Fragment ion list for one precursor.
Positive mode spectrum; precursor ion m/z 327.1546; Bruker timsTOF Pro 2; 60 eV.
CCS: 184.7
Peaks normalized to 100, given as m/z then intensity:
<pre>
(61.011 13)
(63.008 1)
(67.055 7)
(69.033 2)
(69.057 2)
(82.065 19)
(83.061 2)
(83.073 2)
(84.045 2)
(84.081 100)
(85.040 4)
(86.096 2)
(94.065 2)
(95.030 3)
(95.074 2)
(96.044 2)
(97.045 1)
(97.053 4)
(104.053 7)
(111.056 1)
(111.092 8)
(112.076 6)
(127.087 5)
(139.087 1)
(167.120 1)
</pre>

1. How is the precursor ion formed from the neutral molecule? [M+H]+
2. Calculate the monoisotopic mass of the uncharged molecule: 326.1464
3. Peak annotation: 111.092 C6H11N2+, 104.053 C4H10NS+, 84.081 C5H10N+, 82.065 C5H8N+, 61.011 C2H5S+
4. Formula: C16H23FN2O2S
5. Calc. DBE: 6
6. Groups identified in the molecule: amide, primary amine, thioether, benzene ring, piperidine, aryl fluoride
7. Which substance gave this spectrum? 2-amino-1-[4-(4-fluorophenoxy)piperidin-1-yl]-4-(methylsulfanyl)butan-1-one
8. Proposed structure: CSCCC(N)C(=O)N1CCC(Oc2ccc(F)cc2)CC1
